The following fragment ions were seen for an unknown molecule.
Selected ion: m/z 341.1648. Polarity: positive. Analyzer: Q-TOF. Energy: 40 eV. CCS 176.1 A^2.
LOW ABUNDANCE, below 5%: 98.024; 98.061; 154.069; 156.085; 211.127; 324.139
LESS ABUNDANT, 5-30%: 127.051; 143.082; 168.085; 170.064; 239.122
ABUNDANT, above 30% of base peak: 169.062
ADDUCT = [M+H]+
FORMULA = C15H24N4O3S
SMILES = CC(C)(C)c1csc(C2CN(CCC(=O)NC(N)=O)CCO2)n1
NAME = {3-[2-(4-tert-butyl-1,3-thiazol-2-yl)morpholin-4-yl]propanoyl}urea
